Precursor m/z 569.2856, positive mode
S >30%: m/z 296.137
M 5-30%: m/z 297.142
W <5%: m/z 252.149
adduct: [2M+Na]+
formula: C15H19N3O2
precursor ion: C30H38N6NaO4+
rdbe: 8
instrument: Bruker timsTOF Pro 2
collision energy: stepped 20/40/60 eV
ccs: 255.4
